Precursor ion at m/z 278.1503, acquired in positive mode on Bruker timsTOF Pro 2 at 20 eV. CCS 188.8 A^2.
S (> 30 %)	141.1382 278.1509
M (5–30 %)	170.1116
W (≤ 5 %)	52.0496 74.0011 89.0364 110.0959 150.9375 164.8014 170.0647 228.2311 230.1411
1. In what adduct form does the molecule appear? [M+H]+
2. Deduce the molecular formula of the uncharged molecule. C14H19N3O3
3. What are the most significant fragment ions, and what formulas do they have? 110.0959 C7H12N+
4. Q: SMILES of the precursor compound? COc1cc(=O)[nH]cc1C(=O)NC12CCCC1NCC2
